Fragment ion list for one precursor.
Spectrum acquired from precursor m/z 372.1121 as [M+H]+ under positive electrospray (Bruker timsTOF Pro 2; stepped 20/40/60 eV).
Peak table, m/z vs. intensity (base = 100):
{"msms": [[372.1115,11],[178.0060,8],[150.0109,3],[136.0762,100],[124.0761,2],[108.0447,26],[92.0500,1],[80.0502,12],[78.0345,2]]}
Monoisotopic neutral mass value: 371.1037
Precursor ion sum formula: C19H19ClN3O3+
How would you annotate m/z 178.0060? C9H5ClNO+
Provide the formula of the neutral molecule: C19H18ClN3O3
Functional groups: amide; benzene ring; pyridine; aryl chloride
Structure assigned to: 3-(2-chlorophenyl)-N-[(1-ethyl-2-oxo-1,2-dihydropyridin-3-yl)methyl]-5-methyl-1,2-oxazole-4-carboxamide
Proposed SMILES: N(Cc1cccn(CC)c1=O)C(=O)c1c(-c2ccccc2Cl)noc1C
